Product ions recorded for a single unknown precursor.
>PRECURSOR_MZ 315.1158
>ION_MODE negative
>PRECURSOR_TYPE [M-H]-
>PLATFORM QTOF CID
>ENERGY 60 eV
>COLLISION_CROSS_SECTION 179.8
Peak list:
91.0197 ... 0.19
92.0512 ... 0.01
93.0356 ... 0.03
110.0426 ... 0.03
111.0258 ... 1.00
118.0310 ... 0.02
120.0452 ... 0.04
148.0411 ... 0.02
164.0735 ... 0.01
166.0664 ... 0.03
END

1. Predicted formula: C17H17FN2O3
2. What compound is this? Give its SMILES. CCNC(=O)c1cccc(NC(=O)COc2ccccc2F)c1
3. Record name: N-ethyl-3-[2-(2-fluorophenoxy)acetamido]benzamide
